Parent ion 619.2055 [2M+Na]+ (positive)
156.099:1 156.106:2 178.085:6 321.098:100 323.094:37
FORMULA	C14H19ClN2O3
PRECURSOR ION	C28H38Cl2N4NaO6+
RDBE	6
SMILES	CCN(CC)C(=O)CCC(=O)Nc1cccc(Cl)c1O
INSTRUMENT	Bruker timsTOF Pro 2
COLLISION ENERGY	40 eV
CCS	233.9
